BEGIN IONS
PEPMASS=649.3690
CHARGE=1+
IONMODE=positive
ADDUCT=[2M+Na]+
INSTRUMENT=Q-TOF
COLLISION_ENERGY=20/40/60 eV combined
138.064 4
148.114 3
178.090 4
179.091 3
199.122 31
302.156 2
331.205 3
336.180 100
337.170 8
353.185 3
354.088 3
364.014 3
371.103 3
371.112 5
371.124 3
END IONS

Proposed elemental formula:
C17H23N5O
SMILES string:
CCn1cc(NC(=O)N2Cc3ccccc3N(C)CC2C)cn1
